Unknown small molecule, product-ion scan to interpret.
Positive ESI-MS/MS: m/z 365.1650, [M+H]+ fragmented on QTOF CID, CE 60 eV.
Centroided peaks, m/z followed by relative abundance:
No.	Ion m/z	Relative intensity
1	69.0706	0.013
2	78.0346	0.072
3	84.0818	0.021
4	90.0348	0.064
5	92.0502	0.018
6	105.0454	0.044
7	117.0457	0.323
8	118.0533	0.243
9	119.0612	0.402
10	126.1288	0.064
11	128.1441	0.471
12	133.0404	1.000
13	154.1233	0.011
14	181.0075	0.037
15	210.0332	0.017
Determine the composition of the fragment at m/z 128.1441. C8H18N+. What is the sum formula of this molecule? C17H24N4O3S. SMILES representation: CCCC1CCCN(C(=O)CNS(=O)(=O)c2c[nH]c3ncccc23)C1.
